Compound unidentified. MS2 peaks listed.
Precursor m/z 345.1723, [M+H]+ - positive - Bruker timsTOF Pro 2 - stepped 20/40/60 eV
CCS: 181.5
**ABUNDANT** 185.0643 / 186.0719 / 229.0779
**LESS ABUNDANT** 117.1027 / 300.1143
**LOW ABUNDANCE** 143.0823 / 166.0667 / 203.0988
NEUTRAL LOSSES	C2H7N (dimethylamine or ethylamine) to 300.1143
FORMULA	C18H21FN4O2
SMILES	CC(NC(=O)NC(c1cccc(F)c1)c1ccccn1)C(=O)N(C)C
